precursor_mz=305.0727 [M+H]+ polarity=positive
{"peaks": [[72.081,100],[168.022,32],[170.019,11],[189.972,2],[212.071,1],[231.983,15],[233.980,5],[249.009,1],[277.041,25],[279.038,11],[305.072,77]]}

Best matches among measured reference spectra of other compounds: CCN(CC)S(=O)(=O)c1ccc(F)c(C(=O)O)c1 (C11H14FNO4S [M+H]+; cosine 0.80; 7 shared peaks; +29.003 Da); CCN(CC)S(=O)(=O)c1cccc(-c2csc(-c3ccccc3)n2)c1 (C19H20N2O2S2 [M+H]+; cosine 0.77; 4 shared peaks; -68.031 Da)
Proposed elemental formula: C12H17ClN2O3S
Proposed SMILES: CCN(CC)S(=O)(=O)c1cc(NC(C)=O)ccc1Cl
Instrument: Bruker timsTOF Pro 2
Energy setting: 20 eV
CCS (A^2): 160.9
